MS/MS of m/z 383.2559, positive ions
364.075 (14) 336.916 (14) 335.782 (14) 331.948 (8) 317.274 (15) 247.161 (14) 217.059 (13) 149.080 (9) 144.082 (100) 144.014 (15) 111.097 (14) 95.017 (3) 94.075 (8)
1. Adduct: [M+H]+
2. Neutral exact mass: 382.2481
3. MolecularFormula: C21H30N6O
4. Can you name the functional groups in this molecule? tertiary amine, urea, benzene ring, piperidine
5. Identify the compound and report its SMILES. CC(C)N1CCCC(CNC(=O)N2CCn3c(nnc3-c3ccccc3)C2)C1
6. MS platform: Bruker timsTOF Pro 2
7. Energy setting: 60 eV
8. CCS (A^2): 260.5
